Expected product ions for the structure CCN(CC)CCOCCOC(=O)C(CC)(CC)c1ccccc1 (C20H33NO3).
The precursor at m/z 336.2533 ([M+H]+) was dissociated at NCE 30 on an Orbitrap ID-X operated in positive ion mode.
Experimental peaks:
strong (>30%): 100.111 [C6H14N+]
medium (5-30%): 105.069 147.116 [C11H15+] 219.137 [C14H19O2+] 336.253 [C20H34NO3+]
weak (<5%): 72.080 [C4H10N+] 91.054
